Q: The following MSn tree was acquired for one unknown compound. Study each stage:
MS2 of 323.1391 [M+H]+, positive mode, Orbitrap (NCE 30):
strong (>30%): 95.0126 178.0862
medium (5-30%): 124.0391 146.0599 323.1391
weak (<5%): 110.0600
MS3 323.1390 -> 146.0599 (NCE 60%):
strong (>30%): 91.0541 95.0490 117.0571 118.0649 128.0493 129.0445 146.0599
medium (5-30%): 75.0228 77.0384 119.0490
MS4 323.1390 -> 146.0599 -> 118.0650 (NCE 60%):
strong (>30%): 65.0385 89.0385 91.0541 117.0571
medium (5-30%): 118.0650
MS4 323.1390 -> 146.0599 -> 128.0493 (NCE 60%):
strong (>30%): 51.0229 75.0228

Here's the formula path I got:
C19H19N2O3+ -(C10H11NO2)-> C9H8NO+ -(CO)-> C8H8N+
C19H19N2O3+ -(C10H11NO2)-> C9H8NO+ -(H2O)-> C9H6N+
{"formula": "C19H18N2O3", "smiles": "O=C(c1ccoc1)N1CCC(Oc2cccc3cccnc23)CC1"}
